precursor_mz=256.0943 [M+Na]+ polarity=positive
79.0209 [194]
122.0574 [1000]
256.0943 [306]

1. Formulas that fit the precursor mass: C11H17F2NS (+0.4 ppm), C13H15NO3 (-0.5 ppm), C7H16N5O2P (+3.9 ppm); 5 CHNOPSFCl formulas within 5 ppm
2. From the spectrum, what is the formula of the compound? C13H15NO3
3. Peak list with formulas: 122.0574 C5H9NNaO+
4. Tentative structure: OC(=O)C(c1ccccc1)N1CCCCC1=O
5. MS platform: Orbitrap ID-X
6. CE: NCE 30
